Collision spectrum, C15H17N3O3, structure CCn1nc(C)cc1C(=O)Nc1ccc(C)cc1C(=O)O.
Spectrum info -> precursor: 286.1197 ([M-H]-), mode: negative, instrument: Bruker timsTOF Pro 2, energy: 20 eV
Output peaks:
81.046 (33, C4H5N2-), 109.078 (16, C6H9N2-), 214.099 (14, C12H12N3O-), 242.130 (100, C14H16N3O-), 286.120 (79, C15H16N3O3-)
